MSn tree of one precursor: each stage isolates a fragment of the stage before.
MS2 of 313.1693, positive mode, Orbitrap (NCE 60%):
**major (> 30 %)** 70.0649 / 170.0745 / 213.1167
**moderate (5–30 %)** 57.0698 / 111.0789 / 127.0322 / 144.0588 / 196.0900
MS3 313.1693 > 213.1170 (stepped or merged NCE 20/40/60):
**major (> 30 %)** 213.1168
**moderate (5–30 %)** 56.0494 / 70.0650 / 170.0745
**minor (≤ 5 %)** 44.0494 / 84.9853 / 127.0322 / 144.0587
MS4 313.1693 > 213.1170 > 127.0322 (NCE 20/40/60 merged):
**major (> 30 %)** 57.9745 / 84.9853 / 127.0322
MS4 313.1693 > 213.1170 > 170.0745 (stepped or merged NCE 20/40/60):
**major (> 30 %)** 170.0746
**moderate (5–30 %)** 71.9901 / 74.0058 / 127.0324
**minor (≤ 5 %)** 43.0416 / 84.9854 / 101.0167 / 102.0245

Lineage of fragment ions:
C14H25N4O2S+ -(C5H8O2)-> C9H17N4S+ -(C4H10N2)-> C5H7N2S+
C14H25N4O2S+ -(C5H8O2)-> C9H17N4S+ -(C2H5N)-> C7H12N3S+
Precursor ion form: [M+H]+. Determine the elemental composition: C14H24N4O2S. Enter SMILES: CC(C)c1nnc(N2CCN(C(=O)OC(C)(C)C)CC2)s1. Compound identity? tert-butyl 4-[5-(propan-2-yl)-1,3,4-thiadiazol-2-yl]piperazine-1-carboxylate.
